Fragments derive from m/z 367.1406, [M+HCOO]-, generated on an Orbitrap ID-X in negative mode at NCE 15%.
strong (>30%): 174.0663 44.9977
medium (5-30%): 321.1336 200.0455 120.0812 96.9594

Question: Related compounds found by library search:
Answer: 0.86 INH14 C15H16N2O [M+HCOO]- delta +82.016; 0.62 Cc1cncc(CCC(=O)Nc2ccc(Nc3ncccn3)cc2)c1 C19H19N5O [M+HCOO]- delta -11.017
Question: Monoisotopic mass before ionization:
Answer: 322.1430
Question: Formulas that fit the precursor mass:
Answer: C18H26OS2 (-0.3 ppm), C18H18N4O2 (-1.8 ppm), C15H24F2O3S (+3.0 ppm), C15H27FO2S2 (-3.9 ppm); 20 CHNOPSFCl formulas within 5 ppm
Question: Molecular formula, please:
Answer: C18H18N4O2
Question: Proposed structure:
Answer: Cc1cccc(NC(=O)Nc2c(C)nc3ccccn3c2=O)c1C
